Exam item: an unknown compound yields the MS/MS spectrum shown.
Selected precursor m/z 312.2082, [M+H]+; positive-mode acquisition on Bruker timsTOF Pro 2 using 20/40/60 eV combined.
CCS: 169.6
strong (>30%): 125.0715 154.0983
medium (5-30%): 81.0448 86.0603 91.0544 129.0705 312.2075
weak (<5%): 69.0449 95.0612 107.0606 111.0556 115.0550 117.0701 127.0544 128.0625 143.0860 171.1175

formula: C19H25N3O
smiles: C1CCC2(c3ccccc3)C(C1)CN2CC(O)Cn1cccn1
